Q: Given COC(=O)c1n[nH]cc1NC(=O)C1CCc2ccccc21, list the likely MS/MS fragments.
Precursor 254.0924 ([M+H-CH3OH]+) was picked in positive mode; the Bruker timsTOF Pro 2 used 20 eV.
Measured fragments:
115.0531(1000) = C9H7+
117.0723(902)
143.0468(782)
209.0713(862) = C13H9N2O+
254.0922(708) = C14H12N3O2+
CCS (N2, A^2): 157.3
